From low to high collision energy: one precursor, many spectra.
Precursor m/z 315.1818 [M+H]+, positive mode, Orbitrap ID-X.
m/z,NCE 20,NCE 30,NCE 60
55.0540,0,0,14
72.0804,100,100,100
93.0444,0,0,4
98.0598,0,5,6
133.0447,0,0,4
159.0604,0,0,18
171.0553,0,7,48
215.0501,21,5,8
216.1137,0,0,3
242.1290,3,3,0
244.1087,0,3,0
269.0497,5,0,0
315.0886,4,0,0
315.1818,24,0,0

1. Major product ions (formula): 171.0553 C10H7N2O+, 72.0804 C4H10N+, 55.0540 C4H7+
2. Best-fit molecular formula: C17H22N4O2
3. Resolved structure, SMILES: CN(C)C(=O)Cn1ccc2cc(NC(=O)N3CCCC3)ccc21
